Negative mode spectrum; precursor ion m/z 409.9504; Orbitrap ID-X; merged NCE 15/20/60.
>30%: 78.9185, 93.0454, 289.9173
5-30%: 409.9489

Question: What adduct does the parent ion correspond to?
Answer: [M-H]-
Question: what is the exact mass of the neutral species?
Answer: 410.9582
Question: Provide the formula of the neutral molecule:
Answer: C15H15Br2N3O
Question: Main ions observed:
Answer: 289.9173 C9H10Br2N-, 93.0454 C5H5N2-, 78.9185 Br-
Question: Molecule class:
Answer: Benzenoids / Benzene and substituted derivatives
Question: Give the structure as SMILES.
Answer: CC(C)c1cc(Br)c(NC(=O)Nc2cccnc2)c(Br)c1
